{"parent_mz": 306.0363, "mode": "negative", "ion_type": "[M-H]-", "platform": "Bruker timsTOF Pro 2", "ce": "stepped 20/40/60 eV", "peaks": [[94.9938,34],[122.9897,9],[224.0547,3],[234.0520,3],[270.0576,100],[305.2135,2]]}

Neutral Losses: ClH (hydrogen chloride) to 270.0576
Formula: C15H14ClNO2S
Groups: amide; alcohol; benzene ring; thiophene; aryl chloride
Smiles: O=C(Cc1ccc(Cl)s1)NC1c2ccccc2CC1O
